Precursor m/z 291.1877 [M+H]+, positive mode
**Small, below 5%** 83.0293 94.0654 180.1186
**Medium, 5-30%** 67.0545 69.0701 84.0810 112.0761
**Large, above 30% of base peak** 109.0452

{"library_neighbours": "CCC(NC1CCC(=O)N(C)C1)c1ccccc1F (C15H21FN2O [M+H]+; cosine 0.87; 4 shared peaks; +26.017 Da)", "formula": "C17H23FN2O", "fragments": "112.0761 C6H10NO+; 109.0452 C7H6F+; 84.0810 C5H10N+; 69.0701 C5H9+; 67.0545 C5H7+", "diagnostic_ions": "109.0452 = fluorobenzyl", "groups": "amide, primary amine, benzene ring, aryl fluoride", "smiles": "c1cc(CN(CC2CC2)C(=O)C2CCC(N)C2)ccc1F", "instrument": "Bruker timsTOF Pro 2", "collision_energy": "40 eV", "ccs": "173.0"}
